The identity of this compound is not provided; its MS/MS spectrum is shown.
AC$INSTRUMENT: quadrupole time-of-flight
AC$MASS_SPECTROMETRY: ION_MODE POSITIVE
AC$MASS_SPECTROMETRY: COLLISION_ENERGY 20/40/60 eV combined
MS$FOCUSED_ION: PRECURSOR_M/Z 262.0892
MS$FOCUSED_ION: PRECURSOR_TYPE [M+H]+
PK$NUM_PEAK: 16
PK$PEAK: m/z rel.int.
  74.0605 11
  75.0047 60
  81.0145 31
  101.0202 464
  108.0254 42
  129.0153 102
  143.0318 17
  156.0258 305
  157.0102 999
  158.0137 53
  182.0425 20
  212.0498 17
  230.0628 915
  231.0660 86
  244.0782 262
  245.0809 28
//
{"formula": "C11H13F2NO4", "smiles": "COCC(CO)NC(=O)c1ccc(O)c(F)c1F"}
